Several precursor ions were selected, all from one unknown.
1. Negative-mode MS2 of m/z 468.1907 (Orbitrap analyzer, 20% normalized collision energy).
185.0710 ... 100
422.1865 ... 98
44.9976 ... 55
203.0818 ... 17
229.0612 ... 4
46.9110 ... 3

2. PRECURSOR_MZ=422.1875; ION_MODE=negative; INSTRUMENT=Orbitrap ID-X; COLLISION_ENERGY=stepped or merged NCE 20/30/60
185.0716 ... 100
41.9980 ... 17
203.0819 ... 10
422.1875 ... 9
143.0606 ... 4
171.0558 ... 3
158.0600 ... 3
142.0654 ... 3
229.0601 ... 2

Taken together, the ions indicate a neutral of 423.1925 from 468.1907 as [M+HCOO]-, 423.1948 from 422.1875 as [M-H]-.
1. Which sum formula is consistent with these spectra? C27H25N3O2
2. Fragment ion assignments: from the [M-H]- precursor, 185.0716 C11H9N2O-; 171.0558 C10H7N2O-; 143.0606 C9H7N2-; 41.9980 CNO-
3. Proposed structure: O=C(Cn1cnc(-c2ccccc2)cc1=O)NCCC(c1ccccc1)c1ccccc1
